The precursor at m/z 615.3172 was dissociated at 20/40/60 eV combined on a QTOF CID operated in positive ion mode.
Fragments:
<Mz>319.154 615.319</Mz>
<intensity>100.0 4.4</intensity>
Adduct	[2M+Na]+
Formula	C17H20N4O
